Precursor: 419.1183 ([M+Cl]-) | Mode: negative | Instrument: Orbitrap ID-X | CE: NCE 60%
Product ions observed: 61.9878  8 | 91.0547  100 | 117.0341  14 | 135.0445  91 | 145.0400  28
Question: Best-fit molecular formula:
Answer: C21H21FN2O4
Question: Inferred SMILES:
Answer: O=C(Cc1cccc(C(=O)O)c1)NC1CCN(C(=O)c2ccccc2F)CC1
